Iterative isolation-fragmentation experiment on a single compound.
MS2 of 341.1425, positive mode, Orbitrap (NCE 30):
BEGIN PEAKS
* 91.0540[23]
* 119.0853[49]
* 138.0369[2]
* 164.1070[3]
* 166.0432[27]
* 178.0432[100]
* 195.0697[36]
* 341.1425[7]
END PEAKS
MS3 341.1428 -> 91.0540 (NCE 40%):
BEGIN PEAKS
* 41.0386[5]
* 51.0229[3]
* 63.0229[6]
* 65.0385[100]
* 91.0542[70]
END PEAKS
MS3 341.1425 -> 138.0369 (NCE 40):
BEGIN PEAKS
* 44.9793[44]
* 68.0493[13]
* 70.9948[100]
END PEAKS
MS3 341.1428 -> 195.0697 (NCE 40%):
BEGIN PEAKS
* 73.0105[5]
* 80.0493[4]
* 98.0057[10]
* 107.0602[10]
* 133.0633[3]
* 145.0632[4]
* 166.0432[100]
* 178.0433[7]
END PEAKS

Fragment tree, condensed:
C18H21N4OS+ -(C11H14N4OS)-> C7H7+
C18H21N4OS+ -(C10H10O)-> C8H11N4S+
1. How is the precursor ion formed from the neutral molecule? [M+H]+
2. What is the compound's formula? C18H20N4OS
3. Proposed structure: CCC(C(=O)NCCc1csc(-n2cccn2)n1)c1ccccc1
